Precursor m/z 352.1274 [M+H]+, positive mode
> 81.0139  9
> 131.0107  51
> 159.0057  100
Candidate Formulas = C11H24ClF2N3O3S (+1.8 ppm), C17H16F3N3O2 (+1.9 ppm), C9H23F2N5O3S2 (-2.6 ppm), C19H23ClFNS (-6.4 ppm), C16H24ClF2NOS (-9.7 ppm); 78 CHNOPSFCl formulas within 10 ppm
Formula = C17H16F3N3O2
Precursor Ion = C17H17F3N3O2+
Smiles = c1(C(=O)N2CC3CCCC3(c3nc(C)no3)C2)c(F)ccc(F)c1F
Instrument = Bruker timsTOF Pro 2
Collision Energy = 60 eV
Ccs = 169.7
